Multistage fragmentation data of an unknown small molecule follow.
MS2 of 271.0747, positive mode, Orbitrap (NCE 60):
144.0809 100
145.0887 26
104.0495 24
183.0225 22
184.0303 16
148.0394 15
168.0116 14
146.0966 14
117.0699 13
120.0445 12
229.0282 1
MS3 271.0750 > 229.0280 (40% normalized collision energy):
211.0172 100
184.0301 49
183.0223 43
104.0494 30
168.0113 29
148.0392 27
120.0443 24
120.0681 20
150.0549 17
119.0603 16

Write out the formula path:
C11H15N2O4S+ -(C3H6)-> C8H9N2O4S+
1. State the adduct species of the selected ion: [M+H]+
2. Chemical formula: C11H14N2O4S
3. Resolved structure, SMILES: C=CCN(C)c1ccc(S(N)(=O)=O)cc1C(=O)O
